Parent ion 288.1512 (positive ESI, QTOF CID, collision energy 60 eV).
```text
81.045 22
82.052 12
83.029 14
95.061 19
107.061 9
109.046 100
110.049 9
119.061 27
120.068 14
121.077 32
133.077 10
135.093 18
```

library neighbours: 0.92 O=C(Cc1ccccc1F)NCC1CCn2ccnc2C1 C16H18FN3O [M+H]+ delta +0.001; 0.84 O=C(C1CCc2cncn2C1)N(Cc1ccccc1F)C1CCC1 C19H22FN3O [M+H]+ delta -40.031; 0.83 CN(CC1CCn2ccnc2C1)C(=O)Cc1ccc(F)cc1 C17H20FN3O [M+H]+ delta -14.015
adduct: [M+H]+
formula: C16H18FN3O
smiles: O=C(Cc1ccccc1F)NCC1CCc2nccn2C1
